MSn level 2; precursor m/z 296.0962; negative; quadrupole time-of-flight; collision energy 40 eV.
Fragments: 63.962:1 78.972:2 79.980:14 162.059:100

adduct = [M-H]-
formula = C14H19NO4S
smiles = CC(C)C1(S(=O)(=O)NCc2cccc(C(=O)O)c2)CC1
name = 3-{[1-(propan-2-yl)cyclopropanesulfonamido]methyl}benzoic acid
